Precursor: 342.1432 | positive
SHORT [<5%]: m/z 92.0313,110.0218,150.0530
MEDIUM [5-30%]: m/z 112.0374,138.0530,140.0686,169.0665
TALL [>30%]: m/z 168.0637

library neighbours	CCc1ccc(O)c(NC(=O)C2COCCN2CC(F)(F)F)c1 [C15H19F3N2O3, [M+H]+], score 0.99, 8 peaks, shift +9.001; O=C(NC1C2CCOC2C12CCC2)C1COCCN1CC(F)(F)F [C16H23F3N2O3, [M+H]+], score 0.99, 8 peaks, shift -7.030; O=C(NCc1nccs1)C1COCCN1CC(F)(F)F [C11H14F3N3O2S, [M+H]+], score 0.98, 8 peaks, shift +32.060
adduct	[M+H]+
formula	C16H18F3N3O2
fragments	168.0637 C6H9F3NO+, 140.0686 C5H9F3N+, 138.0530 C5H7F3N+, 112.0374 C3H5F3N+, 92.0313 C3H4F2N+
smiles	O=C(C1COCCN1CC(F)(F)F)N(C)Cc1cccc(C#N)c1
instrument	Bruker timsTOF Pro 2
collision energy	stepped 20/40/60 eV
ccs	176.0
